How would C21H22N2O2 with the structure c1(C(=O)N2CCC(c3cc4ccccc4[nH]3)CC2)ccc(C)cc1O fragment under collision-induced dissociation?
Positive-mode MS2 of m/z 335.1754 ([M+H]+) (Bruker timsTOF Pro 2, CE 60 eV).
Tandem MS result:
**small peaks (0-5%)** 82.065; 156.082; 169.090
**mid-size peaks (5-30%)** 79.054; 106.065; 84.081
**big peaks (30-100%)** 135.044; 77.038; 107.049
CCS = 180.4
